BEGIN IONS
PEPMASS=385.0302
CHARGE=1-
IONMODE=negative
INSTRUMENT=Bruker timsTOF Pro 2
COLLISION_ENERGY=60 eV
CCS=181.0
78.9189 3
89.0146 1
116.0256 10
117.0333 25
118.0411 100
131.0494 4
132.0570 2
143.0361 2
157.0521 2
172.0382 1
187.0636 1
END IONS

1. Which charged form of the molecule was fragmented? [M-H]-
2. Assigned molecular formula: C17H15BrN4O2
3. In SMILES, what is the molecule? O=C(c1ccc2[nH]cnc2n1)N1CCOC(c2ccc(Br)cc2)C1
4. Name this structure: 2-(4-bromophenyl)-4-{3H-imidazo[4,5-b]pyridine-5-carbonyl}morpholine
